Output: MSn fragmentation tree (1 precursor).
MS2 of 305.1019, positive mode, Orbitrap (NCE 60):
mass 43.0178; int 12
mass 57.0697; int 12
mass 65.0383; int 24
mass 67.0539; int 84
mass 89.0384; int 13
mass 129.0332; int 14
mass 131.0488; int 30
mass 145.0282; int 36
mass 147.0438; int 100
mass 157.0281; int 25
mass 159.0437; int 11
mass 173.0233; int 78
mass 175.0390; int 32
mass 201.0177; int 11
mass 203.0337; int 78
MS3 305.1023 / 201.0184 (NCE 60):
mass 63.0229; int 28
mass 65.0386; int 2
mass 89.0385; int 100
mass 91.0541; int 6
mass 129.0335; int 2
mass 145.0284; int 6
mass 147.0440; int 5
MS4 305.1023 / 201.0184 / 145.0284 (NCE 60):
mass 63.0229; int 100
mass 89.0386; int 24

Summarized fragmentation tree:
C16H17O6+, minus C5H12O2 gives C11H5O4+, minus C2O2 gives C9H5O2+
Q: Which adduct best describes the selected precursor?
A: [M+H]+
Q: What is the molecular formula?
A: C16H16O6
Q: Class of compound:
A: Furanocoumarins
Q: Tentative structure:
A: CC(C)(O)C(O)COc1c2occc2cc2ccc(=O)oc12
Q: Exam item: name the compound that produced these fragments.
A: Heraclenol
Q: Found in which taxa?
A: Skimmia laureola, Rhadinothamnus rudis, Metrodorea flavida and others
